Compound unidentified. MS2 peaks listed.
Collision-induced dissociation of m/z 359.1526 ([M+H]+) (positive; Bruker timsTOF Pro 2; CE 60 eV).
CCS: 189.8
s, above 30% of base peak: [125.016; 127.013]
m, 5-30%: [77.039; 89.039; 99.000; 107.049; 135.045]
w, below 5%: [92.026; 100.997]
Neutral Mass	358.1448
Precursor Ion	C20H24ClN2O2+
Diagnostic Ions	135.045 = methylenedioxybenzyl or methoxybenzoyl, 125.016 = chlorobenzyl, 77.039 = phenyl
Formula	C20H23ClN2O2
Rdbe	10
Name	N-{1-[(4-chlorophenyl)methyl]piperidin-4-yl}-3-methoxybenzamide
Smiles	c1(OC)cccc(C(=O)NC2CCN(Cc3ccc(Cl)cc3)CC2)c1
